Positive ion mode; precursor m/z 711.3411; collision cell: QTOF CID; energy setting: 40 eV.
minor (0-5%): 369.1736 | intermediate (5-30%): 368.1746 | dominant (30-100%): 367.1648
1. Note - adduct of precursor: [2M+Na]+
2. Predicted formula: C17H21FN6O
